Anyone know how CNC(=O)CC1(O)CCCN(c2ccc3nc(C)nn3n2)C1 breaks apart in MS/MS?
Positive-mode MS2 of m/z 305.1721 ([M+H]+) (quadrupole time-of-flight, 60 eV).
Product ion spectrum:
{94.040, 0.07}
{95.048, 0.06} <C6H7O+>
{108.056, 0.04}
{108.081, 0.02} <C7H10N+>
{135.067, 1.00} <C6H7N4+>
{162.078, 0.06} <C7H8N5+>
{176.094, 0.07} <C8H10N5+>
{232.120, 0.15} <C11H14N5O+>
Ion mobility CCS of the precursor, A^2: 173.4
